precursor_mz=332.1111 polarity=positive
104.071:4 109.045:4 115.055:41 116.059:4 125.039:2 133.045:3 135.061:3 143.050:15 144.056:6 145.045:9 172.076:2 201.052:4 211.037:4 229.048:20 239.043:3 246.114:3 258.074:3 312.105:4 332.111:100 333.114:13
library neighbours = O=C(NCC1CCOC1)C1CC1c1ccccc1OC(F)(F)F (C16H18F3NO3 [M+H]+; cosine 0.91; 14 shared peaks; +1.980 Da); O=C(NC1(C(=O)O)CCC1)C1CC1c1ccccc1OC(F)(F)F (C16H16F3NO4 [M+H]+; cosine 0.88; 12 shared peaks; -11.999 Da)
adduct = [M+H]+
formula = C15H16F3NO4
fragments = 312.105 C15H16F2NO4+, 229.048 C11H8F3O2+, 211.037 C11H6F3O+, 201.052 C10H8F3O+, 115.055 C9H7+, 104.071 C4H10NO2+
smiles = C1C(C(=O)N2CC(O)(CO)C2)C1c1ccccc1OC(F)(F)F
instrument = Bruker timsTOF Pro 2
collision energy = stepped 20/40/60 eV
ccs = 169.5
